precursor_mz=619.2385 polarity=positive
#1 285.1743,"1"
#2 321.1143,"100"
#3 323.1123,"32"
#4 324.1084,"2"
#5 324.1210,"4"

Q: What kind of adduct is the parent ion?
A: [2M+Na]+
Q: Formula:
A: C15H20ClFN2O
Q: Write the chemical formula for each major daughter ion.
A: 321.1143 C15H20ClFN2NaO+
Q: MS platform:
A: Bruker timsTOF Pro 2
Q: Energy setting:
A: 20 eV
